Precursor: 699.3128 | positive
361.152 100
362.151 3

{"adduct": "[2M+Na]+", "formula": "C20H22N2O3", "fragments": "361.152 C20H22N2NaO3+", "instrument": "Bruker timsTOF Pro 2", "collision_energy": "40 eV", "ccs": "258.5"}
